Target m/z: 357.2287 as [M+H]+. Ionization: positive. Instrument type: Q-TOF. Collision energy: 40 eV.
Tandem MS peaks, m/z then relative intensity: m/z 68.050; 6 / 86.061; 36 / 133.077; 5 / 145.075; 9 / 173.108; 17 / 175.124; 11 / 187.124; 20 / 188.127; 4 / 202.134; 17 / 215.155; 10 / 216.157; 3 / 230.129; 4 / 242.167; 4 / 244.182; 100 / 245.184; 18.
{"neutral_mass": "356.2212", "precursor_ion": "C20H29N4O2+", "fragments": "244.182 C15H22N3+; 202.134 C12H16N3+; 187.124 C12H15N2+; 173.108 C11H13N2+; 86.061 C4H8NO+", "formula": "C20H28N4O2", "rdbe": "9", "groups": "amide; alcohol; secondary amine; benzene ring; piperidine; pyrrolidine; imidazole", "smiles": "CC(C)n1c(C2CCCN(C(=O)C3CC(O)CN3)C2)nc2ccccc21", "name": "5-{3-[1-(propan-2-yl)-1H-1,3-benzodiazol-2-yl]piperidine-1-carbonyl}pyrrolidin-3-ol"}
